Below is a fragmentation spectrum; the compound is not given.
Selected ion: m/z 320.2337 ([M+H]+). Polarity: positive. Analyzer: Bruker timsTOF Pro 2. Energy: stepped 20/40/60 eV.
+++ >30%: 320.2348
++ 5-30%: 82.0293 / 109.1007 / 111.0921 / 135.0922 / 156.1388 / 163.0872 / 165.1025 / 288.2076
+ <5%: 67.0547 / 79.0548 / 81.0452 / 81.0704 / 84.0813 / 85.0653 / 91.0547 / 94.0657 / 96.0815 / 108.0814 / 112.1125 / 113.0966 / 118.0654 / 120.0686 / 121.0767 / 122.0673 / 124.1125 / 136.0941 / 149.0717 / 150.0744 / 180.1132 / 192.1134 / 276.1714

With [M+H]+ as the ion type, we get M = 320.2337 - 1.0073 = 319.2264.
Within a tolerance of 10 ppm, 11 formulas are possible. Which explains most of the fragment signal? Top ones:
C18H29N3O2 +1.4 ppm, 90%
C13H30ClN7 +4.1 ppm, 39%
C11H26FN9O +6.2 ppm, 56%
C14H25N9 +9.8 ppm, 30%
Of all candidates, C18H29N3O2 explains the product ions best (+1.4 ppm, RDBE 6).
Explaining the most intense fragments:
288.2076 C17H26N3O+, loss of methanol (CH4O)
165.1025 C9H13N2O+, loss of C9H17NO
163.0872 C9H11N2O+, loss of C9H19NO
156.1388 C9H18NO+, loss of C9H12N2O
135.0922 C8H11N2+, loss of C10H19NO2
121.0767 C7H9N2+, loss of C11H21NO2
113.0966 C7H13O+, loss of C11H17N3O
109.1007 C8H13+, loss of C10H17N3O2
82.0293 C4H4NO+, loss of C14H26N2O
Final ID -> CCCC1(COC)CCCN1C(=O)c1cnc(C(C)(C)C)nc1 | C18H29N3O2
